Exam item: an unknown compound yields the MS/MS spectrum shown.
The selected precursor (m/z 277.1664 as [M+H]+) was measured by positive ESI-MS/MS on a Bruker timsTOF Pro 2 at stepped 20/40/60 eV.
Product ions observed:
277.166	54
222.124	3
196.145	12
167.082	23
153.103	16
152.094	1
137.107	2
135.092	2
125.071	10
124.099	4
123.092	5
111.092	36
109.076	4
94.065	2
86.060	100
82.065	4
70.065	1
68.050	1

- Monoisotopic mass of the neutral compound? 276.1586
- Give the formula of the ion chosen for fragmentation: C14H21N4O2+
- Give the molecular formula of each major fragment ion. 196.145 C10H18N3O+, 167.082 C8H11N2O2+, 153.103 C8H13N2O+, 111.092 C6H11N2+, 86.060 C4H8NO+
- m/z 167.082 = C8H11N2O2+
- What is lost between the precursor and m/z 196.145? C4H3NO
- Suggest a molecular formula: C14H20N4O2
- Hydrogen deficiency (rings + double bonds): 7
- Which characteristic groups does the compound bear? urea; morpholine; pyrazole; alkyne
- Structure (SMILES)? C#CCNC(=O)N1CCOCC1c1c(C)nn(C)c1C
